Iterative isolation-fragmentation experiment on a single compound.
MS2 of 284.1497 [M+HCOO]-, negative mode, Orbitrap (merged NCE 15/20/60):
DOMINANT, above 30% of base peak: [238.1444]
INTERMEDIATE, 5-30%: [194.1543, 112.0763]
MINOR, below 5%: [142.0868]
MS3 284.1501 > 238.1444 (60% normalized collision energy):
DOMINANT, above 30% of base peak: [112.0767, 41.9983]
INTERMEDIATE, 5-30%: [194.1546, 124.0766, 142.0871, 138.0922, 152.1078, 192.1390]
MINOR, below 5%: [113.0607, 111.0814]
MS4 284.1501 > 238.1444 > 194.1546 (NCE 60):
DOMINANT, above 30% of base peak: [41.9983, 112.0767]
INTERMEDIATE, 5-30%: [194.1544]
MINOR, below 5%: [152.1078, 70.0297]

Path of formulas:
C14H22NO5- -(CH2O2)-> C13H20NO3- -(CO2)-> C12H20NO-
Proposed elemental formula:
C13H21NO3
Inferred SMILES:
O=C(O)C1CCC(NC(=O)C2CCCC2)CC1
